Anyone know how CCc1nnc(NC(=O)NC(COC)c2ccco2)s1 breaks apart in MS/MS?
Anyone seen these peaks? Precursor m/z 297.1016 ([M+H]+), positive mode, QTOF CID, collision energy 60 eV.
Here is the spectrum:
mz,intensity,formula
65.038,7,C5H5+
67.054,7,C5H7+
69.008,19,
75.001,100,
84.985,13,C2HN2S+
88.022,34,
95.049,12,C6H7O+
100.981,9,
113.017,31,C4H5N2S+
115.020,13,
130.044,64,C4H8N3S+
156.023,19,C5H6N3OS+
